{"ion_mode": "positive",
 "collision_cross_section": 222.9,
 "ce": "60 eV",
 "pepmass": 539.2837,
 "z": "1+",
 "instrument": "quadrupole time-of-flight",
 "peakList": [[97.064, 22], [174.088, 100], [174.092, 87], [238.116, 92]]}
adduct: [2M+H]+
formula: C12H19N3O4
smiles: COCc1nn(CCNC(=O)C2CCCC2)c(=O)o1
name: N-{2-[5-(methoxymethyl)-2-oxo-2,3-dihydro-1,3,4-oxadiazol-3-yl]ethyl}cyclopentanecarboxamide
